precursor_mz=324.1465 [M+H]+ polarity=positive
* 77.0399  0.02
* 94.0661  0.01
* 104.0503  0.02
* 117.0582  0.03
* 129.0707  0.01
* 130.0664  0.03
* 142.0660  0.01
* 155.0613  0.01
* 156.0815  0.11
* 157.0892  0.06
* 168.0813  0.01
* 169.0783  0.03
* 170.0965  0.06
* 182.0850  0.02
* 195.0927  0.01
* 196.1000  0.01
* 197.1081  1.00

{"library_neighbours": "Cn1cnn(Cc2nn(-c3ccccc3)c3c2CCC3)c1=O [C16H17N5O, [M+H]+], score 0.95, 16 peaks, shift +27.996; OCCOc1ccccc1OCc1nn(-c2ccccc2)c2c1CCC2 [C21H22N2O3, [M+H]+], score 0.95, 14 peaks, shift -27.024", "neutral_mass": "323.1382", "candidate_formulas": "C17H17N5O2 (+3.1 ppm), C9H18F5N5O2 (+3.6 ppm), C16H21NO6 (+7.2 ppm), C12H15F2N9 (-8.1 ppm), C11H22ClN5O4 (+9.9 ppm); 34 CHNOPSFCl formulas within 10 ppm", "formula": "C17H17N5O2", "smiles": "COC(=O)c1ncn(Cc2nn(-c3ccccc3)c3c2CCC3)n1", "instrument": "Bruker timsTOF Pro 2", "collision_energy": "40 eV", "ccs": "263.4"}
